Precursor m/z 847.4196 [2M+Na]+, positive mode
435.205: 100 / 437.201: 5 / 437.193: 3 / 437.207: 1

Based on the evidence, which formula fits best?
C19H32N4O4S
Which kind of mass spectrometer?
Bruker timsTOF Pro 2
Collision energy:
40 eV
CCS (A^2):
277.5
